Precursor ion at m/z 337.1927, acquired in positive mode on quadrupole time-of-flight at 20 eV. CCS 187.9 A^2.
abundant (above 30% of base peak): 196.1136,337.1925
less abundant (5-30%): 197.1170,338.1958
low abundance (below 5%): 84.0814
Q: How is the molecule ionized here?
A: [M+H]+
Q: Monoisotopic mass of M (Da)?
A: 336.1849
Q: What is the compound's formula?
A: C18H25FN2O3
Q: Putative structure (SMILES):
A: O=C(NC1CCC(O)CC1)N1CCCC1COc1ccc(F)cc1
